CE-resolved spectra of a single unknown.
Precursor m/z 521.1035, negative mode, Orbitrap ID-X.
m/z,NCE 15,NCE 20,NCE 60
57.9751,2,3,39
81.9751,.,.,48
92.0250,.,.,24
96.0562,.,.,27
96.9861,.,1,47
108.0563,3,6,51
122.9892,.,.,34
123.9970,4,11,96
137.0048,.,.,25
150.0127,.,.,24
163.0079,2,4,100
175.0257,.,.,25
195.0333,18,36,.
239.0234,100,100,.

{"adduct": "[M-H]-", "formula": "C19H22N8O6S2", "class": "Lactams / Beta lactams", "name": "cefoselisum", "smiles": "CON=C(C(=O)NC1C(=O)N2C(C(=O)O)=C(Cn3ccc(=N)n3CCO)CSC12)c1csc(N)n1"}
